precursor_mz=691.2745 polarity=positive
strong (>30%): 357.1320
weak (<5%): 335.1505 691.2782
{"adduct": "[2M+Na]+", "formula": "C19H18N4O2", "fragments": "357.1320 C19H18N4NaO2+", "instrument": "Bruker timsTOF Pro 2", "collision_energy": "20 eV", "ccs": "290.7"}
